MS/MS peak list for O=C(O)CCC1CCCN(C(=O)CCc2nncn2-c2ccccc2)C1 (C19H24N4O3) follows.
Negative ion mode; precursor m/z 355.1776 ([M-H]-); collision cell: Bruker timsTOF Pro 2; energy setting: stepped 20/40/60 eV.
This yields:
| m/z | INTENSITY |
| ----- | ----- |
| 81.0321 | 2.4 |
| 117.0411 | 35.1 |
| 156.1027 | 52.1 |
| 170.0719 | 14.7 |
| 172.0878 | 3.7 |
| 198.0671 | 8.8 |
| 355.1780 | 100.0 |
Collision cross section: 185.1
